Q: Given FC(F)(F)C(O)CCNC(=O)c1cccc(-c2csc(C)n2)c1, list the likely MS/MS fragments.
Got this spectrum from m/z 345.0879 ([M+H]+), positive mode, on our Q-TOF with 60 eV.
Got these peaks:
above 30% of base peak: 174.0376 [C10H8NS+]
5-30%: 89.0386 [C7H5+] 91.0547 133.0109 159.0145 173.0301
below 5%: 130.0656 [C9H8N+] 135.0262 147.0274 176.0531 [C10H10NS+] 202.0330
CCS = 185.0
